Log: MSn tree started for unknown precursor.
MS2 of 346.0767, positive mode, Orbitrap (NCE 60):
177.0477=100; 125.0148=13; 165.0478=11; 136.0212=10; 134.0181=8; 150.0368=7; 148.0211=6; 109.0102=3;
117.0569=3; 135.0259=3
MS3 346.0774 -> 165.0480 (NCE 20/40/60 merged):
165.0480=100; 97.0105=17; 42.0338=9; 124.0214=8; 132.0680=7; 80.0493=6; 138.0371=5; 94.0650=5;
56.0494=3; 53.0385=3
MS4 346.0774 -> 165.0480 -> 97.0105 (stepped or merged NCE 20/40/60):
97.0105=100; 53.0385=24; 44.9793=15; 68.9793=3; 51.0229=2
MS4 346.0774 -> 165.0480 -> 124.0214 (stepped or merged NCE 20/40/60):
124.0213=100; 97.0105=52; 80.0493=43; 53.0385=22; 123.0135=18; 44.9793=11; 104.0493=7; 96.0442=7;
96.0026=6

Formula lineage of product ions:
C17H17ClN3OS+ -(C9H8ClNO)-> C8H9N2S+ -(C2H3N)-> C6H6NS+
Which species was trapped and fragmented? [M+H]+
Which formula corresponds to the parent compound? C17H16ClN3OS
Elucidated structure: c1(Cl)ccccc1CC(=O)NCc1cc(-c2cccs2)nn1C
